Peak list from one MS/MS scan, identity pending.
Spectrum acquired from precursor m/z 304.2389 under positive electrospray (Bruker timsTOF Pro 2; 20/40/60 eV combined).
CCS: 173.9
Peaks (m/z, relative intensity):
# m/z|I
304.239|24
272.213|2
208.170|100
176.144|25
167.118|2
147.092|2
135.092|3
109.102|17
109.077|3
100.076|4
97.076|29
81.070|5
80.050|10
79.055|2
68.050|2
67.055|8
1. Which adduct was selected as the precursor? [M+H]+
2. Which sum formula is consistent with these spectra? C18H29N3O
3. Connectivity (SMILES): n1c(C2CC(OC)CN2CCC2=CCCCC2)[nH]c(C)c1C
4. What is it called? 2-[(2S,4R)-1-[2-(cyclohex-1-en-1-yl)ethyl]-4-methoxypyrrolidin-2-yl]-4,5-dimethyl-1H-imidazole
